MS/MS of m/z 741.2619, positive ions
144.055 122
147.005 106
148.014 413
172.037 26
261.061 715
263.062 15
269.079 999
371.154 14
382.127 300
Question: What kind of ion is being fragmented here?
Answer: [2M+Na]+
Question: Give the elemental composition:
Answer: C19H21NO6
Question: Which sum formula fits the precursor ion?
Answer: C38H42N2NaO12+
Question: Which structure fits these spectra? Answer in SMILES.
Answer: c1(OCc2ccc(C(=O)N3CCOCC3C(=O)O)o2)ccc(C)cc1C
Question: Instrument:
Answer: Bruker timsTOF Pro 2
Question: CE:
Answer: 60 eV
Question: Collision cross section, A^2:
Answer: 251.7
